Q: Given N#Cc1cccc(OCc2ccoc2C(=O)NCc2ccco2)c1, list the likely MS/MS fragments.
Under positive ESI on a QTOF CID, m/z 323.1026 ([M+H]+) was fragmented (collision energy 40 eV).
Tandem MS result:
(81.034, 100) C5H5O+ / (91.055, 13) C7H7+ / (115.054, 2) / (119.049, 9) / (127.055, 2) C10H7+ / (147.044, 24) / (154.065, 2) C11H8N+ / (170.061, 8) C11H8NO+ / (175.039, 8) C10H7O3+ / (198.056, 5) C12H8NO2+.
CCS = 180.7
